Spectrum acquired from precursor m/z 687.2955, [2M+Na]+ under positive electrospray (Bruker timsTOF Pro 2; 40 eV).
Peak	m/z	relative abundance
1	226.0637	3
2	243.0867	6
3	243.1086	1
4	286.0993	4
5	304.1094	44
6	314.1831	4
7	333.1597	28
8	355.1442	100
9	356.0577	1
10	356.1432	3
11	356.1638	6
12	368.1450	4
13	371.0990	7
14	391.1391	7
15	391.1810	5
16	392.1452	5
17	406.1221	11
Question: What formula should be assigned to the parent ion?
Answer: C36H42F2N4NaO6+
Question: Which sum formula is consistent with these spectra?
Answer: C18H21FN2O3
Question: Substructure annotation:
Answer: amide, benzene ring, piperidine, aryl fluoride
Question: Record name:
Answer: 6-fluoro-3-[1-(3-methyloxolane-3-carbonyl)piperidin-4-yl]-1,2-benzoxazole
Question: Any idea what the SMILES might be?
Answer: CC1(C(=O)N2CCC(c3noc4cc(F)ccc34)CC2)CCOC1
